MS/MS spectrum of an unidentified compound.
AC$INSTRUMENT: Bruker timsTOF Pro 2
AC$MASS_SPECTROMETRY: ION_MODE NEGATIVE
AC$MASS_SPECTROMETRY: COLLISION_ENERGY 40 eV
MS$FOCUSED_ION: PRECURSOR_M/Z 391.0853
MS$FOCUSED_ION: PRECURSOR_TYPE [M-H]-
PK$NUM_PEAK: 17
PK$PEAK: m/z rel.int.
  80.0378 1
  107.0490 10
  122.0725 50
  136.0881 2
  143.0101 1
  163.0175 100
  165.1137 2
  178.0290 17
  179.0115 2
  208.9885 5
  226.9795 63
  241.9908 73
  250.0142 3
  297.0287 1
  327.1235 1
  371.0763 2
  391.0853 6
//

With [M-H]- as the ion type, we get M = 391.0853 + 1.0073 = 392.0926.
10 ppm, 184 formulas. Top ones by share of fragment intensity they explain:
C13H13FN10O2S -0.5 ppm, 100%
C15H16F4N4O2S -1.1 ppm, 100%
C17H14F2N4O5 -1.7 ppm, 100%
C15H16F4N4O2S and C17H14F2N4O5 tie on the fragments. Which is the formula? C15H16F4N4O2S (-1.1 ppm, RDBE 8).
Going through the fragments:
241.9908 C7H4F4NO2S-, loss of C8H11N3
226.9795 C7H3F4O2S-, loss of C8H12N4
208.9885 C7H4F3O2S-, loss of C8H11FN4
163.0175 C7H3F4-, loss of C8H12N4O2S
122.0725 C6H8N3-, loss of C9H7F4NO2S
Substructure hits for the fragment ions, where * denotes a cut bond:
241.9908 *N(*)S(=O)(=O)c1ccc(F)c(C(F)(F)F)c1
226.9795 *S(=O)(=O)c1ccc(F)c(C(F)(F)F)c1
163.0175 *c1ccc(F)c(C(F)(F)F)c1
Annotation: n1cc[nH]c1C1CN(S(=O)(=O)c2ccc(F)c(C(F)(F)F)c2)CCN1C, C15H16F4N4O2S
